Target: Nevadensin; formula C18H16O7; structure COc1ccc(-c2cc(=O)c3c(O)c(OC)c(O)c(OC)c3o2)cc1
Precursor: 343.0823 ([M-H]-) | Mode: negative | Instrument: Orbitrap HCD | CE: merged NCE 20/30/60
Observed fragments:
343.0806=0.63 C18H15O7-,328.0573=1.00 C17H12O7-,313.0335=0.64 C16H9O7-,241.0497=0.12,226.0261=0.11,214.0271=0.08,198.0315=0.24,186.0310=0.07 C11H6O3-,173.0602=0.21,170.0366=0.13,157.0654=0.14,44.9977=0.07
